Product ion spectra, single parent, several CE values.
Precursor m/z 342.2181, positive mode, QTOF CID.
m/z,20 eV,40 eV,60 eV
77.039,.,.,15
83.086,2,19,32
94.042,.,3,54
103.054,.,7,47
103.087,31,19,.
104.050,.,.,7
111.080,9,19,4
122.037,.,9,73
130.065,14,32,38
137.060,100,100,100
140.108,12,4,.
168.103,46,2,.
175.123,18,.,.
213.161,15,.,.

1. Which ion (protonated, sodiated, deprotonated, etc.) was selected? [M+H]+
2. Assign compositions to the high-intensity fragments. 213.161 C11H21N2O2+; 175.123 C11H15N2+; 168.103 C9H14NO2+; 140.108 C8H14NO+; 137.060 C8H9O2+; 130.065 C9H8N+; 111.080 C7H11O+; 103.087 C4H11N2O+
3. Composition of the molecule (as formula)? C20H27N3O2
4. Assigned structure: C1(CC(=O)NCC(=O)N(CC)C(C)c2ccc(C#N)cc2)CCCC1
